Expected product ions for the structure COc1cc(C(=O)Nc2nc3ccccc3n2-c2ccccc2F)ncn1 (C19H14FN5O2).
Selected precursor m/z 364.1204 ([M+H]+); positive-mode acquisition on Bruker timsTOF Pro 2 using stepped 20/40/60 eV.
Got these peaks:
# abundant (30-100%)
254.073 [C14H9FN3O+]	364.121 [C19H15FN5O2+]
# less abundant (5-30%)
70.029	111.056	212.075 [C13H9FN2+]	226.078 [C13H9FN3+]
# low abundance (0-5%)
184.056	185.064	206.072 [C13H8N3+]	213.059	225.070
CCS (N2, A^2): 181.0
